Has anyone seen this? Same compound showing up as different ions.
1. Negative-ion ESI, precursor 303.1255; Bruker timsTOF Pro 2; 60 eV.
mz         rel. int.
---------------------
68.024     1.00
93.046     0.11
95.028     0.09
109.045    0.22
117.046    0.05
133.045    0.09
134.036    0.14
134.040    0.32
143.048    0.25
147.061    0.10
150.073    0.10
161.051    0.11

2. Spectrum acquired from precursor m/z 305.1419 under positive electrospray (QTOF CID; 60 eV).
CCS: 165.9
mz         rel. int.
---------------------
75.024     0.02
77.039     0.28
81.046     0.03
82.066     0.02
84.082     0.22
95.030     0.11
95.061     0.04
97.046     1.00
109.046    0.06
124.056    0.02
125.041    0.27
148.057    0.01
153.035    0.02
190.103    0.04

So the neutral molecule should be 304.1328 from 303.1255 as [M-H]-; 304.1346 from 305.1419 as [M+H]+.
formula: C15H17FN4O2
fragments: from the [M-H]- precursor, 147.061 C10H8F-; 134.040 C8H5FN-; 109.045 C7H6F-; 93.046 C5H5N2-; 68.024 C2H2N3-
smiles: O=C(O)C(c1ccc(F)cc1)N1CCCC(n2ccnn2)C1
